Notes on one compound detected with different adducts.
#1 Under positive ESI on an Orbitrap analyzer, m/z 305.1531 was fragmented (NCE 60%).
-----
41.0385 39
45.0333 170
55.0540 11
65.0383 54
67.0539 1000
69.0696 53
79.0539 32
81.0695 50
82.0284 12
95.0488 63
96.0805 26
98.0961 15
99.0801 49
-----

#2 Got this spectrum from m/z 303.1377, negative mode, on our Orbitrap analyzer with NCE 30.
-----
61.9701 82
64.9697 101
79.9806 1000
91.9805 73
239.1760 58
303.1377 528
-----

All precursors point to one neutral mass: 304.1458 from 305.1531 as [M+H]+, 304.1450 from 303.1377 as [M-H]-.
1. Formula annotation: C13H24N2O4S
2. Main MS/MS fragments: from the [M-H]- precursor, 91.9805 CH2NO2S-; 79.9806 H2NO2S-; 64.9697 HO2S-; 61.9701 NOS-
3. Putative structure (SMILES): C1(COC)(C(=O)N2CC(C)C(CS(N)(=O)=O)C2)CCC1
